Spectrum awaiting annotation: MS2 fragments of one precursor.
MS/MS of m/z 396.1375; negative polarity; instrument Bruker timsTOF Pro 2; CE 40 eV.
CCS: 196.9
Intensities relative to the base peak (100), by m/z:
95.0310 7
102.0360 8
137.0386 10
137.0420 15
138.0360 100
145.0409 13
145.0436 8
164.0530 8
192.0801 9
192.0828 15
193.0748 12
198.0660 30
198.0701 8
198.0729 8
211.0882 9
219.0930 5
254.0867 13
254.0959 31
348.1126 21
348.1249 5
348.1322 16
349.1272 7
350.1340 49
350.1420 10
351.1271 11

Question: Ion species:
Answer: [M+HCOO]-
Question: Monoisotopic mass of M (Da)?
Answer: 351.1383
Question: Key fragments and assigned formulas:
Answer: 350.1340 C20H17FN3O2-, 198.0660 C11H8N3O-, 138.0360 C7H5FNO-
Question: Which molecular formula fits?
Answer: C20H18FN3O2
Question: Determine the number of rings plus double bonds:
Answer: 13
Question: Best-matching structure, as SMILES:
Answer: N#Cc1cccc(C(=O)N2CCC(NC(=O)c3ccc(F)cc3)CC2)c1
